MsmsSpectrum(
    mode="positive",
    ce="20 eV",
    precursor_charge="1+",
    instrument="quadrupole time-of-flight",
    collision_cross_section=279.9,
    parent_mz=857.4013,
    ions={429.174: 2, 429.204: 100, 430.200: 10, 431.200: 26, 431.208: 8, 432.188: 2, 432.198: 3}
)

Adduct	[2M+H]+
Formula	C23H29ClN4O2
